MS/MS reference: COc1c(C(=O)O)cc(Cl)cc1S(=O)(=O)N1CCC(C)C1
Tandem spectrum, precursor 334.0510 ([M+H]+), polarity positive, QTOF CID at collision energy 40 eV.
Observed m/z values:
**S 30-100%** 125.987,98.097,169.006,153.982,185.001,111.000,154.990,200.941
Ion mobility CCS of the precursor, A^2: 168.3
